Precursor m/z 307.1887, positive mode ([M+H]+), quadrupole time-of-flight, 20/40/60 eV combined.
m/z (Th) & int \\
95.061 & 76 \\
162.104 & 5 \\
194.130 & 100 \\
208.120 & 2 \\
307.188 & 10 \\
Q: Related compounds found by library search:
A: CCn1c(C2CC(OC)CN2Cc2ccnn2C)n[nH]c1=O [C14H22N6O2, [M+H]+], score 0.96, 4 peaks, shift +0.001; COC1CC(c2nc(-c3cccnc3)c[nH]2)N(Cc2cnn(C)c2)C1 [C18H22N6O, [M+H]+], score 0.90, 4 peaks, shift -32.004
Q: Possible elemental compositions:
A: C14H22N6O2 (+3.3 ppm), C9H20F2N10 (-8.6 ppm), C16H31ClOS (+9.8 ppm), C22H23F (+9.9 ppm); 20 CHNOPSFCl formulas within 10 ppm
Q: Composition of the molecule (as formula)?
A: C14H22N6O2
Q: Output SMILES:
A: CCn1c(C2CC(OC)CN2Cc2ccn(C)n2)n[nH]c1=O
